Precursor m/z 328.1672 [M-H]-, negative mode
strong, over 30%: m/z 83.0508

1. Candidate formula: C18H23N3O3
2. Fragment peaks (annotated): 83.0508 C5H7O-
3. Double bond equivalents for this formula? 9
4. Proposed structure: Cc1onc(C)c1NC(=O)NC(c1ccccc1)C1(CO)CCC1
5. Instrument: Bruker timsTOF Pro 2
6. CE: 40 eV
7. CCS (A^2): 183.0
